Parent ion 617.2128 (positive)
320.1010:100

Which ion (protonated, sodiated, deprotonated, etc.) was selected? [2M+Na]+. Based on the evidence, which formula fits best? C16H15N3O3. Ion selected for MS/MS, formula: C32H30N6NaO6+. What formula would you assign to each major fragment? 320.1010 C16H15N3NaO3+. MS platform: Bruker timsTOF Pro 2. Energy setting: 40 eV. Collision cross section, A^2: 244.0.
